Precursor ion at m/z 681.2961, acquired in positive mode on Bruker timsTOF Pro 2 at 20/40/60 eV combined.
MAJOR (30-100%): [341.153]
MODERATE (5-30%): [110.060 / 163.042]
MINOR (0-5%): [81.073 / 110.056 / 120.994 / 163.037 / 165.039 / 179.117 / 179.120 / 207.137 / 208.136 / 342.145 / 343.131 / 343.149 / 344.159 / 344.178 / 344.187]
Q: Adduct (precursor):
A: [2M+H]+
Q: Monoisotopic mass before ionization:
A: 340.1457
Q: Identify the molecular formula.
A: C16H24N2O4S
Q: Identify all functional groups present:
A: sulfonamide, pyridine, pyrrolidine
Q: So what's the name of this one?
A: 2-methyl-5-({1-[2-(oxolan-2-yl)ethanesulfonyl]pyrrolidin-3-yl}oxy)pyridine
Q: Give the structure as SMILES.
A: Cc1ccc(OC2CCN(S(=O)(=O)CCC3CCCO3)C2)cn1
